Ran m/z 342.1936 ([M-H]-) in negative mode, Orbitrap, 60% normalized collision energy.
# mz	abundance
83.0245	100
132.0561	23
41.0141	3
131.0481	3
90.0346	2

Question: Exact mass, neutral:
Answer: 343.2008
Question: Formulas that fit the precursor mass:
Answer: C18H25N5O2 (+0.1 ppm), C10H27ClFN9O (-0.7 ppm), C18H33NOS2 (+1.5 ppm), C16H30N3O3P (-4.7 ppm); 15 CHNOPSFCl formulas within 5 ppm
Question: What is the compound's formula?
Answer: C18H25N5O2
Question: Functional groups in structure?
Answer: tertiary amine; urea; benzene ring; piperidine
Question: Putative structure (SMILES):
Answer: Cc1nc(-c2cccc(NC(=O)NCCC3CCN(C)CC3)c2)no1
